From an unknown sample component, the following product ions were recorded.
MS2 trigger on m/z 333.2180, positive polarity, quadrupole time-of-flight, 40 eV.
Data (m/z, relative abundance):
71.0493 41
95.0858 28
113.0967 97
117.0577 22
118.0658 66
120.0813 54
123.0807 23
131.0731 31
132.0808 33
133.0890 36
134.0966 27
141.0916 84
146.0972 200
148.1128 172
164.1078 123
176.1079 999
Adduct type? [M+H]+. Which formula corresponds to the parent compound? C19H28N2O3. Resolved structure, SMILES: CCC1OCCCC1C(=O)NCc1ccccc1N1CCOCC1.
